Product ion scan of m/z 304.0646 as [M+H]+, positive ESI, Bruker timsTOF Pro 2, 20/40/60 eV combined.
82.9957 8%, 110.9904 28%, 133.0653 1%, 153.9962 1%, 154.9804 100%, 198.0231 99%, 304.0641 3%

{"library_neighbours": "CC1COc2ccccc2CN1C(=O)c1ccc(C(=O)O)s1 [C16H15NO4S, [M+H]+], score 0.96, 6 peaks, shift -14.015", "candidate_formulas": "C15H13NO4S (+2.6 ppm), C10H11ClF5N3 (+3.8 ppm), C12H12ClF2N3O2 (-4.2 ppm), C8H10FN7O3S (+7.7 ppm); 51 CHNOPSFCl formulas within 10 ppm", "formula": "C15H13NO4S", "fragments": "198.0231 C8H8NO3S+; 154.9804 C6H3O3S+; 110.9904 C5H3OS+; 82.9957 C4H3S+", "groups": "carboxylic acid, amide, benzene ring, thiophene", "smiles": "O=C(O)c1ccc(C(=O)N2CCOc3ccccc3C2)s1"}
